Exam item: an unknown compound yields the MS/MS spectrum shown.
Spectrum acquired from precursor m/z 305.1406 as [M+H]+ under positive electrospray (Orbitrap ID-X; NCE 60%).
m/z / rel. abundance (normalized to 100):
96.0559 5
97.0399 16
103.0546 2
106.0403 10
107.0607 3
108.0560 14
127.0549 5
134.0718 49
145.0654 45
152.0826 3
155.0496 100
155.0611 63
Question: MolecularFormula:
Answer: C18H16N4O
Question: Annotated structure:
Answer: O=C(c1cccc2ccccc12)N1CC(Nc2ncccn2)C1
